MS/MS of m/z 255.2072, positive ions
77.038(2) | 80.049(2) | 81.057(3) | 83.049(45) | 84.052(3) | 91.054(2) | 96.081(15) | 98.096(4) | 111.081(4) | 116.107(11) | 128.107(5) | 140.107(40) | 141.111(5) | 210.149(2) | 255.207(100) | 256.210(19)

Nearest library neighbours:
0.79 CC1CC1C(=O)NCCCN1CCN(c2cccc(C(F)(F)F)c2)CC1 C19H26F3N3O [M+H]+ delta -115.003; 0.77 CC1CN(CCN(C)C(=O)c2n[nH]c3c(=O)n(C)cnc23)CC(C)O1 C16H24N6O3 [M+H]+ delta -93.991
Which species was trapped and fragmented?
[M+H]+
Predicted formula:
C14H26N2O2
What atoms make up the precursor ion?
C14H27N2O2+
Structure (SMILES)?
CCNC(=O)C(C)(C)CNC1CC2OCCCC12
MS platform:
Bruker timsTOF Pro 2
Collision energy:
20/40/60 eV combined
Collision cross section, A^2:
161.0
